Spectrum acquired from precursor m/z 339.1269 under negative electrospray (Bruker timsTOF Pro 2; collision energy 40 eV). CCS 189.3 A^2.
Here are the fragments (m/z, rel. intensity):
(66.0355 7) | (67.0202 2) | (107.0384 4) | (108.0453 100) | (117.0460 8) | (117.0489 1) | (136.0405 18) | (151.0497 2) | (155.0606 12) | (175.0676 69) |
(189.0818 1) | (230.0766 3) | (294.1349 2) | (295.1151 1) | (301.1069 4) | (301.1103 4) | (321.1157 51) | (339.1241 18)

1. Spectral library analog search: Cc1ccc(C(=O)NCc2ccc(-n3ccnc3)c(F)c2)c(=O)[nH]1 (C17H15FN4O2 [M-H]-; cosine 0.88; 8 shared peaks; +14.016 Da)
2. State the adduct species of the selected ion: [M-H]-
3. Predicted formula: C18H17FN4O2
4. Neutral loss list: H2O (water) to 321.1157
5. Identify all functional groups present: amide; benzene ring; pyridine; imidazole; aryl fluoride
6. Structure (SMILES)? Cc1ccc(C(=O)NCc2ccc(-n3ccnc3C)c(F)c2)c(=O)[nH]1
7. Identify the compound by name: N-{[3-fluoro-4-(2-methyl-1H-imidazol-1-yl)phenyl]methyl}-6-methyl-2-oxo-1,2-dihydropyridine-3-carboxamide
